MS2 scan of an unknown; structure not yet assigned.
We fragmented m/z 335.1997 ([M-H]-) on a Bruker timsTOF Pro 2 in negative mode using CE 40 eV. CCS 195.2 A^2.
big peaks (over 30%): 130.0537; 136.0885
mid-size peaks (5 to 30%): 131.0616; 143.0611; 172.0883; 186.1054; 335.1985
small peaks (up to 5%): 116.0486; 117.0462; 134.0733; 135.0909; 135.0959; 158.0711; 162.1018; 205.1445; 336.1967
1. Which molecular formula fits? C19H24N6
2. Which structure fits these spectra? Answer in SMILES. CCc1nc(C)cc(N2CCN(Cc3nc4ccccc4[nH]3)CC2)n1
